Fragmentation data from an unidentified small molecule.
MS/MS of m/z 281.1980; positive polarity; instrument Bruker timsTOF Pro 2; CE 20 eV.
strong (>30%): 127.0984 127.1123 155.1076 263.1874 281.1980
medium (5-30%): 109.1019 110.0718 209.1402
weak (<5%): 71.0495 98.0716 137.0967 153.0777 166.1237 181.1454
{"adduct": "[M+H]+", "precursor_ion": "C14H25N4O2+", "formula": "C14H24N4O2", "rdbe": "5", "groups": "amide", "smiles": "C1CCOC(C(C)C)C1C(=O)NCc1ncnn1CC"}
